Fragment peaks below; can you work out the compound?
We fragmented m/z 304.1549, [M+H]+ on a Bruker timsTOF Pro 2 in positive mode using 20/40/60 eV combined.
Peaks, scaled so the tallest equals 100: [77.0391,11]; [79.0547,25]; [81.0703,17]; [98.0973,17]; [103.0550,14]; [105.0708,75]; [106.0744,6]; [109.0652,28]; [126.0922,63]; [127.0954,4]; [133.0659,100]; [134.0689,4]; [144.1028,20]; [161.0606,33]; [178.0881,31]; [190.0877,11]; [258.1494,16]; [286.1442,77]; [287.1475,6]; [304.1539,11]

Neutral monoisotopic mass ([M+H]+): 304.1549 - 1.0073 = 303.1476 Da
Mass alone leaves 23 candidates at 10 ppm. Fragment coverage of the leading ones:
C10H21N7O2S -0.4 ppm, 92%
C17H21NO4 +1.9 ppm, 96%
C11H22N5O3P +5.3 ppm, 90%
C10H18FN7O3 +7.0 ppm, 92%
C15H20F3NO2 +9.9 ppm, 89%
C17H21NO4 explains the most fragment signal, so it is taken as the formula (+1.9 ppm, 8 rings plus double bonds).
Formulas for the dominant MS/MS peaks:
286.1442 C17H20NO3+, loss of water (H2O)
178.0881 C10H12NO2+, loss of C7H10O2
161.0606 C10H9O2+, loss of C7H13NO2
144.1028 C7H14NO2+, loss of C10H8O2
133.0659 C9H9O+, loss of C8H13NO3
126.0922 C7H12NO+, loss of C10H10O3
109.0652 C7H9O+, loss of C10H13NO3
105.0708 C8H9+, loss of C9H13NO4
79.0547 C6H7+, loss of C11H15NO4
Which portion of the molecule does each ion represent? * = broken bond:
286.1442 *C(=O)C(CNC(=O)C1COc2ccccc2C1)CC1CC1
178.0881 *NC(=O)C1COc2ccccc2C1
161.0606 *C(=O)C1COc2ccccc2C1
144.1028 *NCC(CC1CC1)C(=O)O
The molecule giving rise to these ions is O=C(O)C(CNC(=O)C1COc2ccccc2C1)CC1CC1 (C17H21NO4).
